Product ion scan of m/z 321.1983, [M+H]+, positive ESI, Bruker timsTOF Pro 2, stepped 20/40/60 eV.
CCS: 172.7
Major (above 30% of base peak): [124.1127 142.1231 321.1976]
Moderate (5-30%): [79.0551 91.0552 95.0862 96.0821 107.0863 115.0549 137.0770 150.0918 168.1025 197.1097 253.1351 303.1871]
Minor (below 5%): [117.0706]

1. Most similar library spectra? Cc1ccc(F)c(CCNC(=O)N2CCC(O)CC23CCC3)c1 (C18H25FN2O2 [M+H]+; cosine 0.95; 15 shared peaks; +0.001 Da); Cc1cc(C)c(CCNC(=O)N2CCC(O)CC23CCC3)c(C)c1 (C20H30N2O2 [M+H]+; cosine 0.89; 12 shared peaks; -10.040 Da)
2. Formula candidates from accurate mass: C19H29O2P (+1.6 ppm), C18H25FN2O2 (+3.2 ppm), C10H24N8O4 (-3.2 ppm), C15H26F6 (-8.9 ppm); 21 CHNOPSFCl formulas within 10 ppm
3. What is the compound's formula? C18H25FN2O2
4. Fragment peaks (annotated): 303.1871 C18H24FN2O+, 142.1231 C8H16NO+, 124.1127 C8H14N+
5. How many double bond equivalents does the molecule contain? 7
6. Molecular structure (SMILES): Cc1cc(F)ccc1CCNC(=O)N1CCC(O)CC12CCC2
